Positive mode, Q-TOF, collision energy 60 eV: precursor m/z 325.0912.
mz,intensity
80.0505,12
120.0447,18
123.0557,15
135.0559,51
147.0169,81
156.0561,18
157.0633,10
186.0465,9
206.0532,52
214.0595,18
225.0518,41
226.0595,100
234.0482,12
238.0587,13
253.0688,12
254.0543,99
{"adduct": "[M+H]+", "neutral_mass": "324.0834", "precursor_ion": "C14H12F3N4O2+", "fragments": "254.0543 C11H7F3N3O+; 226.0595 C10H7F3N3+; 147.0169 C5H2F3N2+", "formula": "C14H11F3N4O2", "rdbe": "10", "groups": "lactam, aniline nitrogen, benzene ring, pyrimidine, trifluoromethyl", "smiles": "CC1Oc2ccc(Nc3nccc(C(F)(F)F)n3)cc2NC1=O", "name": "2-methyl-6-{[4-(trifluoromethyl)pyrimidin-2-yl]amino}-3,4-dihydro-2H-1,4-benzoxazin-3-one"}
